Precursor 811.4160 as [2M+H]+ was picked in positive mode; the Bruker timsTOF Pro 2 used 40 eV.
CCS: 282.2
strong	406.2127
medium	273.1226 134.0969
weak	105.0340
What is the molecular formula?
C24H27N3O3
Which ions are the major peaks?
406.2127 C24H28N3O3+, 273.1226 C15H17N2O3+, 134.0969 C9H12N+, 105.0340 C7H5O+
Any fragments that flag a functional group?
105.0340 = benzoyl
2D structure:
CCc1ccccc1N1CC(C(=O)N2CCN(C(=O)c3ccccc3)CC2)CC1=O
